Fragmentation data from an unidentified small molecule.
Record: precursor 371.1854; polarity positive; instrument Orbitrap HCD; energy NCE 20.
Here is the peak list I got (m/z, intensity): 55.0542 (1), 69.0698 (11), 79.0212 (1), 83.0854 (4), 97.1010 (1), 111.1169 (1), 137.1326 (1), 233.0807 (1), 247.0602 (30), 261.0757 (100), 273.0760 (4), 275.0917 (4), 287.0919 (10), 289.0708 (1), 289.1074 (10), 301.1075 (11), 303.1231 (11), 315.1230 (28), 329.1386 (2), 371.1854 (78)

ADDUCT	[M+H]+
NEUTRAL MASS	370.1780
PRECURSOR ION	C22H27O5+
FRAGMENTS	315.1230 C18H19O5+, 261.0757 C14H13O5+, 247.0602 C13H11O5+
DIAGNOSTIC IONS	69.0698 = prenyl cation
FORMULA	C22H26O5
RDBE	10
CLASS	Naphthofurans
GROUPS	ketone, phenol, methoxy, benzene ring, prenyl
SMILES	COC1=C(C)C(=O)c2c(cc(O)c3c2OC(C)C3(C)CCC=C(C)C)C1=O
NAME	Furaquinocin C
